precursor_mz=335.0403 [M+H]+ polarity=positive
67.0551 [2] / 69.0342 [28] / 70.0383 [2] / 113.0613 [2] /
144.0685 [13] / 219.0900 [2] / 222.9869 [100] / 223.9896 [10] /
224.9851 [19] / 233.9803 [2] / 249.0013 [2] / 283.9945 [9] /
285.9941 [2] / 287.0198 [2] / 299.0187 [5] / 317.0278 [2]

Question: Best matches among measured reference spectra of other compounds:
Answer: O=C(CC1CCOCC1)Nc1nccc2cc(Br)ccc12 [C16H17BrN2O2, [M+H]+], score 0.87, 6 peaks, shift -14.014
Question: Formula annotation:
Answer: C15H15BrN2O2
Question: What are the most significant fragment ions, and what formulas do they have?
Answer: 299.0187 C15H12BrN2+; 283.9945 C14H9BrN2+; 222.9869 C9H8BrN2+; 144.0685 C9H8N2+; 69.0342 C4H5O+
Question: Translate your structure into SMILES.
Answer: O=C(CC1CCOC1)Nc1ccc(Br)c2cccnc12
Question: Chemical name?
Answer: N-(5-bromoquinolin-8-yl)-2-(oxolan-3-yl)acetamide
Question: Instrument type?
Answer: Bruker timsTOF Pro 2
Question: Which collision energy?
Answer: 40 eV
Question: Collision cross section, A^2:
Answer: 162.9
